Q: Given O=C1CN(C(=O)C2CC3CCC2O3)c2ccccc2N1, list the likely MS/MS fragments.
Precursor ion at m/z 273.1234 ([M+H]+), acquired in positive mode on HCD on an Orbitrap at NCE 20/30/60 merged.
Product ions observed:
79.054[78] = C6H7+
81.033[31] = C5H5O+
97.065[48] = C6H9O+
119.060[57] = C7H7N2+
125.059[100] = C7H9O2+
147.055[49] = C8H7N2O+
149.071[22] = C8H9N2O+
175.050[22] = C9H7N2O2+
255.113[33] = C15H15N2O2+
273.123[39] = C15H17N2O3+
